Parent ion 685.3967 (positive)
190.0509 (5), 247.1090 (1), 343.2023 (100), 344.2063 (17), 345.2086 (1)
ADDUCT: [2M+H]+
FORMULA: C20H26N2O3
PRECURSOR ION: C40H53N4O6+
FRAGMENTS: 343.2023 C20H27N2O3+; 190.0509 C10H8NO3+
GROUPS: amide; lactam; benzene ring
NAME: N-(cyclohexylmethyl)-5-oxo-N-(prop-2-en-1-yl)-2,3,4,5-tetrahydro-1,4-benzoxazepine-7-carboxamide
SMILES: C=CCN(CC1CCCCC1)C(=O)c1ccc2c(c1)C(=O)NCCO2
INSTRUMENT: Bruker timsTOF Pro 2
COLLISION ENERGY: 40 eV
CCS: 260.6
